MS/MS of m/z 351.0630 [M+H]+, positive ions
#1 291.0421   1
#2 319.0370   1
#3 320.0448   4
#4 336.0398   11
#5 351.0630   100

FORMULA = C17H15ClO6
PRECURSOR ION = C17H16ClO6+
FRAGMENTS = 336.0398 C16H13ClO6+; 320.0448 C16H13ClO5+
NP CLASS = Polyketides; Aromatic polyketides
GROUPS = ketone; methoxy; benzene ring; aryl chloride
SMILES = COC1=CC(=O)C=C(C)C12Oc1c(Cl)c(OC)cc(OC)c1C2=O
NAME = Dehydrogriseofulvin
REPORTED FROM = Penicillium concentricum
INSTRUMENT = Orbitrap ID-X
COLLISION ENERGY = NCE 20
